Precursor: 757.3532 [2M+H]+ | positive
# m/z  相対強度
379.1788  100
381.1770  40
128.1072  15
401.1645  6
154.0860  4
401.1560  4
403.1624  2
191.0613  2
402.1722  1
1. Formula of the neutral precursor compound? C20H27ClN2O3
2. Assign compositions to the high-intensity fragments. 379.1788 C20H28ClN2O3+, 154.0860 C8H12NO2+, 128.1072 C7H14NO+
3. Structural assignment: O=C(NCC1(c2cccc(Cl)c2)CCOCC1)N1CC(C2CCOC2)C1
4. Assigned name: N-{[4-(3-chlorophenyl)oxan-4-yl]methyl}-3-(oxolan-3-yl)azetidine-1-carboxamide
5. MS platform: Bruker timsTOF Pro 2
6. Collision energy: 20/40/60 eV combined
7. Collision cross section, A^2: 275.1
